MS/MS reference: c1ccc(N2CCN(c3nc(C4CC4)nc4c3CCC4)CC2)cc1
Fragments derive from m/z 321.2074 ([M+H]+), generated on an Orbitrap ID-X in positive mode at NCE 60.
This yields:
120.080 169 C8H10N+
132.080 138 C9H10N+
135.091 159 C8H11N2+
159.091 213 C10H11N2+
161.107 610 C10H13N2+
186.115 195 C12H14N2+
202.134 999 C12H16N3+
321.208 573 C20H25N4+
